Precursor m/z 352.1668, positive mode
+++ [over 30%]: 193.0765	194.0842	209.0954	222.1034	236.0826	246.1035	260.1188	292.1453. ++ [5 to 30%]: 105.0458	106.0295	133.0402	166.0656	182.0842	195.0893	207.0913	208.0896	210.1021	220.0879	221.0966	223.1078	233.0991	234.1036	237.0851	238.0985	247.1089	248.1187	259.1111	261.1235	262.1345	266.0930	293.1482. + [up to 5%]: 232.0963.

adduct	[M+H]+
candidate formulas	C20H21N3O3 (+3.5 ppm), C20H21F4N (-4.2 ppm), C13H18FN9O2 (+7.9 ppm), C17H23ClFN5 (-8.8 ppm); 50 CHNOPSFCl formulas within 10 ppm
formula	C20H21N3O3
fragments	292.1453 C18H18N3O+; 260.1188 C17H14N3+; 248.1187 C16H14N3+; 246.1035 C16H12N3+; 236.0826 C14H10N3O+; 222.1034 C14H12N3+; 194.0842 C13H10N2+; 193.0765 C13H9N2+
smiles	COC(C(=O)Nc1ccc2[nH]c(-c3ccccc3)nc2c1)C1CCOC1
name	2-methoxy-2-(oxolan-3-yl)-N-(2-phenyl-1H-1,3-benzodiazol-5-yl)acetamide
instrument	Bruker timsTOF Pro 2
collision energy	60 eV
ccs	195.0
